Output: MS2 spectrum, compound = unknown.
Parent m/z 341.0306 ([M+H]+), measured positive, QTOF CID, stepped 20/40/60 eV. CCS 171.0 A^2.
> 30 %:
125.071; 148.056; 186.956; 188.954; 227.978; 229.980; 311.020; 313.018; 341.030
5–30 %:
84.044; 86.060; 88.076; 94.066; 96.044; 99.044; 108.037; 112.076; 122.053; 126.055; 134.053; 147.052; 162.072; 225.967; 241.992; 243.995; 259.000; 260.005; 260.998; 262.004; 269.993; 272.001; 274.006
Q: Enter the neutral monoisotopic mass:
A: 340.0223
Q: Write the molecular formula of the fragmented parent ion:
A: C14H15BrFN2O2+
Q: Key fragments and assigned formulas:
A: 311.020 C13H13BrFN2O+, 259.000 C10H11BrFNO+, 225.967 C9H6BrFN+, 186.956 C7H5BrF+, 148.056 C9H7FN+, 125.071 C6H9N2O+, 122.053 C8H7F+, 108.037 C7H5F+
Q: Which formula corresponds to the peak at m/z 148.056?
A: C9H7FN+
Q: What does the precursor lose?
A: CH2O (formaldehyde) to 311.020
Q: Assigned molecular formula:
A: C14H14BrFN2O2
Q: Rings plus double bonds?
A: 8
Q: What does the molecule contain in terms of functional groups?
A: tertiary amine; benzene ring; morpholine; aryl fluoride; aryl bromide
Q: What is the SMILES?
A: Fc1ccc(C2CN(Cc3ccon3)CCO2)cc1Br
